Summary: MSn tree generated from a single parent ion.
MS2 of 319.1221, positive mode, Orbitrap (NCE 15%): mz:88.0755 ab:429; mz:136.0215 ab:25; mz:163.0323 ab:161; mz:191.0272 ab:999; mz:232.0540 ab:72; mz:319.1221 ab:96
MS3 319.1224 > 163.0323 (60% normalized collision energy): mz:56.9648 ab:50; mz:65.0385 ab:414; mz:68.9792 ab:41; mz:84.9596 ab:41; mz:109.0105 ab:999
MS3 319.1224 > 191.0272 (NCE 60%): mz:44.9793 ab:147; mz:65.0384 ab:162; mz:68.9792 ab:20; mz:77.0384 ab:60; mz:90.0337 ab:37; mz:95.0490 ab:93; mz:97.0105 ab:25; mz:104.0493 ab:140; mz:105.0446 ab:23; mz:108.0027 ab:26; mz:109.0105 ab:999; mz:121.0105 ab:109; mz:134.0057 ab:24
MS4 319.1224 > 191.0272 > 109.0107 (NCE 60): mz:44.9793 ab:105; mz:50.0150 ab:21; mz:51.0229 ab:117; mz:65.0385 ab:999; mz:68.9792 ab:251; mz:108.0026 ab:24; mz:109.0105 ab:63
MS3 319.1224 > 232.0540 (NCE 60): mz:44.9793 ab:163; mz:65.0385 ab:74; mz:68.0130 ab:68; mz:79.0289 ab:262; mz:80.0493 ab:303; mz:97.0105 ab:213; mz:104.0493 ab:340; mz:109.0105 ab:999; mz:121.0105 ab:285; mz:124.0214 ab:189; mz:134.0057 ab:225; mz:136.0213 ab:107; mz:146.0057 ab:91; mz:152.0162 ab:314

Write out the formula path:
C15H19N4O2S+ -(C7H12N2O2)-> C8H7N2S+
C15H19N4O2S+ -(C4H9NO)-> C11H10N3OS+
Ion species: [M+H]+. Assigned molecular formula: C15H18N4O2S. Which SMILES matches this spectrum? Cc1nc(C#N)c(NCC(c2cccs2)N2CCOCC2)o1.
